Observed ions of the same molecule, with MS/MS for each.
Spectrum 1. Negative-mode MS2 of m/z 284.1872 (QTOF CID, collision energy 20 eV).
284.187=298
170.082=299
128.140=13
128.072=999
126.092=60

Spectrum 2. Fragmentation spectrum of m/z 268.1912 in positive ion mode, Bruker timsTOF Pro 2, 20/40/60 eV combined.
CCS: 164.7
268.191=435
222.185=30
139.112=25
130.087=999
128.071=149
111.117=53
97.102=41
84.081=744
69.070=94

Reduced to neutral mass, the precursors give 285.1945 from 284.1872 as [M-H]-, 285.1945 from 268.1912 as [M+H-H2O]+.
{"formula": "C15H27NO4", "fragments": "from the [M-H]- precursor, 170.082 C8H12NO3-; 128.072 C6H10NO2-; 126.092 C7H12NO-", "smiles": "CCCC(O)(CCC)CC(=O)N1CCCCC1C(=O)O", "name": "1-(3-hydroxy-3-propylhexanoyl)piperidine-2-carboxylic acid"}
